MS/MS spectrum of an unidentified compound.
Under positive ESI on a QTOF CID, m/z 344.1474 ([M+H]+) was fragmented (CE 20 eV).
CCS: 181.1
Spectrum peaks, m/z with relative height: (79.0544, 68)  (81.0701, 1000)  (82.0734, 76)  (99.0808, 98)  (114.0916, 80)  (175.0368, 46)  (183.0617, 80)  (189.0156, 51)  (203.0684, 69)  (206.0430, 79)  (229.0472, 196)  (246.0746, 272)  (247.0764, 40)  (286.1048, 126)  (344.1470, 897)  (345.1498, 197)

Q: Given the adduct [M+H]+, what is the neutral mass? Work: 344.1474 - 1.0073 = 343.1401 Da.
formula_candidates=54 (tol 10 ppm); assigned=C17H20F3NO3; error=+1.7 ppm; rdbe=7
Fragment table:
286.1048 C14H15F3NO2+, loss of C3H6O
246.0746 C11H11F3NO2+, loss of C6H10O
229.0472 C11H8F3O2+, loss of C6H13NO
206.0430 C8H7F3NO2+, loss of C9H14O
203.0684 C10H10F3O+, loss of C7H11NO2
183.0617 C10H9F2O+, loss of C7H12FNO2
114.0916 C6H12NO+, loss of C11H9F3O2
99.0808 C6H11O+, loss of C11H10F3NO2
81.0701 C6H9+, loss of C11H12F3NO3
Spectrum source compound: C1(O)CCC(NC(=O)c2cc(C(F)(F)F)ccc2OCC=C)CC1, C17H20F3NO3.
